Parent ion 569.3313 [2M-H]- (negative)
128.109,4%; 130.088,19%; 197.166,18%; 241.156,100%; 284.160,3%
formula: C13H23N3O4
groups: carboxylic acid, amide, urea, piperidine
smiles: CC(C)CC(NC(=O)C1CCCN(C(N)=O)C1)C(=O)O
instrument: Bruker timsTOF Pro 2
collision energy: 60 eV
ccs: 236.5
